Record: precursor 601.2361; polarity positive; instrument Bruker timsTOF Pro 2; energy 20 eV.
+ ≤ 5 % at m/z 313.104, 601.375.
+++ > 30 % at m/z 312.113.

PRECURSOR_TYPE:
[2M+Na]+
Predicted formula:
C15H16FN3O2
Which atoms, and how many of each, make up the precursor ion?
C30H32F2N6NaO4+
Rings/DBs:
9
